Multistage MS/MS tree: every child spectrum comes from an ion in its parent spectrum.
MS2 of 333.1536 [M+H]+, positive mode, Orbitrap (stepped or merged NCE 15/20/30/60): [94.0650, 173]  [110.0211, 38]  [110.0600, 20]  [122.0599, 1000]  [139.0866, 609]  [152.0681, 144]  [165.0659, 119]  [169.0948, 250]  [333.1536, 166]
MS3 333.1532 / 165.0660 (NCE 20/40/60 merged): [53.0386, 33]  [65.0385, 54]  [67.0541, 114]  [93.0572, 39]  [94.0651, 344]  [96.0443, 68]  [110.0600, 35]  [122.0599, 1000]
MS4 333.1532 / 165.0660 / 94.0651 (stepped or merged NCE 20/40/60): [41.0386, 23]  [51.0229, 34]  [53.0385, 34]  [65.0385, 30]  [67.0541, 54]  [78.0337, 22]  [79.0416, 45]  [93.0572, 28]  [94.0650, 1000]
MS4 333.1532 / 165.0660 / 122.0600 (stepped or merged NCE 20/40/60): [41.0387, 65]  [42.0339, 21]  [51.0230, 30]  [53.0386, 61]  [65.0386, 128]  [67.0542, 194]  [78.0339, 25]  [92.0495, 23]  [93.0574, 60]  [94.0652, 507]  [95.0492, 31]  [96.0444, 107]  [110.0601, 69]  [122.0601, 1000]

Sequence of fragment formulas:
C14H20F3N4O2+, minus C6H11F3N2 gives C8H9N2O2+, minus C2HNO2 gives C6H8N+
C14H20F3N4O2+, minus C6H11F3N2 gives C8H9N2O2+, minus CHNO gives C7H8NO+
1. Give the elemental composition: C14H19F3N4O2
2. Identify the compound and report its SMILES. N(Cc1cc(C)c[nH]c1=O)C(=O)NC1CCN(CC(F)(F)F)C1
